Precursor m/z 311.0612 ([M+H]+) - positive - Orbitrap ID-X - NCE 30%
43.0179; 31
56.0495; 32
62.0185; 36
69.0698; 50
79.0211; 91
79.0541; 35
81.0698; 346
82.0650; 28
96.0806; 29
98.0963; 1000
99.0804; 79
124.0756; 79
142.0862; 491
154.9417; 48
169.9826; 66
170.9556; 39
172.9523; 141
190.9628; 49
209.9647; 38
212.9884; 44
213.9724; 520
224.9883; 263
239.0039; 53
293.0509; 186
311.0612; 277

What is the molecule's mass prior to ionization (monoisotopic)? 310.0543
Which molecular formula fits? C14H15ClN2O2S
Parent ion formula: C14H16ClN2O2S+
Precursor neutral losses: H2O (water) to 293.0509
Write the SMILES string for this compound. O=C(c1nc2cc(Cl)ccc2s1)N1CCC(CO)CC1
